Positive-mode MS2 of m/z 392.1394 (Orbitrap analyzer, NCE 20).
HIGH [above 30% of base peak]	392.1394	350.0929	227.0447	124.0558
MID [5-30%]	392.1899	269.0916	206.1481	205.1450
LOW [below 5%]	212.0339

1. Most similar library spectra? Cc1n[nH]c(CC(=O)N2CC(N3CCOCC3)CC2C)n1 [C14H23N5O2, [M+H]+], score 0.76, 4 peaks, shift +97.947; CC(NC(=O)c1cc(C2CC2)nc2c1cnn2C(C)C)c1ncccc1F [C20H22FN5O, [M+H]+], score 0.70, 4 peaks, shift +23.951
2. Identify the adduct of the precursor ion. [M+H]+
3. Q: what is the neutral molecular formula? C17H19ClFN7O
4. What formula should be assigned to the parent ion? C17H20ClFN7O+
5. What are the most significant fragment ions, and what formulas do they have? 350.0929 C14H14ClFN7O+, 269.0916 C10H14ClN6O+, 227.0447 C7H8ClN6O+, 124.0558 C7H7FN+
6. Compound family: Organoheterocyclic compounds > Diazines > Pyrimidines and pyrimidine derivatives
7. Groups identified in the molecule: pyridine; pyrazole; pyrimidine; aryl fluoride; aryl chloride
8. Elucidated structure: CC(C)Oc1cc(Nc2nc(NC(C)c3ccc(F)cn3)ncc2Cl)[nH]n1
9. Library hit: AZ-23
